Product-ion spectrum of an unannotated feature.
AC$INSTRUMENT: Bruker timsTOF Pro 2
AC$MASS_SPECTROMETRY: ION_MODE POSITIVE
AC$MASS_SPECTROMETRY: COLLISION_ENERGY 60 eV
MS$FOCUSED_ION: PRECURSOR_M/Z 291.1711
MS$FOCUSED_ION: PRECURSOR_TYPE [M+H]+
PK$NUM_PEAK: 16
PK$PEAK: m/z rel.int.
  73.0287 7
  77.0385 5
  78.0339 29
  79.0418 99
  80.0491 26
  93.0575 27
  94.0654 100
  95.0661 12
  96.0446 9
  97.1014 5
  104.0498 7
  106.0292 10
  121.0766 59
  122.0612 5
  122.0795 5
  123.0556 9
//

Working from [M+H]+: M = 291.1711 - 1.0073 = 290.1638 Da.
Candidate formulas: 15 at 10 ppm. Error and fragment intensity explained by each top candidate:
C16H22N2O3 +2.7 ppm, 96%
C10H23N6O2P +6.2 ppm, 93%
C9H19FN8O2 +8.0 ppm, 93%
Parsimony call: C16H22N2O3 (+2.7 ppm, RDBE 7) beats C10H23N6O2P, which covers the fragments equally but needs more heteroatom kinds.
Observed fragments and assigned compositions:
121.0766 C7H9N2+, loss of C9H14O3
106.0292 C6H4NO+, loss of C10H19NO2
94.0654 C6H8N+, loss of C10H15NO3
93.0575 C6H7N+, loss of C10H16NO3
80.0491 C5H6N+, loss of C11H17NO3
79.0418 C5H5N+, loss of C11H18NO3
78.0339 C5H4N+, loss of C11H19NO3
Pieces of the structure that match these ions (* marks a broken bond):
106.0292 *C(=O)c1ccncc1
80.0491 *c1ccncc1
79.0418 *c1ccncc1
78.0339 *c1ccncc1
Record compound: 2-[(pyridin-4-yl)formamido]ethyl 3-methylcyclohexane-1-carboxylate [C16H22N2O3] CC1CCCC(C(=O)OCCNC(=O)c2ccncc2)C1
